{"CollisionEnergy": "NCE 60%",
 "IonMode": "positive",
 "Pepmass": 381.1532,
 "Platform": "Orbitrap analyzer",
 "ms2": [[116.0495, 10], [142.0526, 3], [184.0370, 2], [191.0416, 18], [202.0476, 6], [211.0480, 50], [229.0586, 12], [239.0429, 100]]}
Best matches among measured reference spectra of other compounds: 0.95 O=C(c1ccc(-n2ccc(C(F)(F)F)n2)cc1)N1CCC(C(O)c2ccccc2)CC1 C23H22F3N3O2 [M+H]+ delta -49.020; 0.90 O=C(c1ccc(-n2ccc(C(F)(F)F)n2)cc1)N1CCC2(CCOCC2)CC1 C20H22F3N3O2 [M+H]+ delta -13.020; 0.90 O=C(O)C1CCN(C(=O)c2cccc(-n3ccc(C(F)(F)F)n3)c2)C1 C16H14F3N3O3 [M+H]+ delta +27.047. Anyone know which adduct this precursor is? [M+H]+. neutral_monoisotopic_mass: 380.1460. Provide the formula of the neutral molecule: C18H19F3N4O2. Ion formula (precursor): C18H20F3N4O2+. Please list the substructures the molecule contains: amide; benzene ring; pyrazole; trifluoromethyl. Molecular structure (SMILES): CNC(=O)C1(NC(=O)c2cccc(-n3nccc3C(F)(F)F)c2)CCCC1.
